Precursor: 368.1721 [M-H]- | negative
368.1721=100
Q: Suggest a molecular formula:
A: C19H23N5O3
Q: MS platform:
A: Orbitrap ID-X
Q: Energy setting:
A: NCE 20
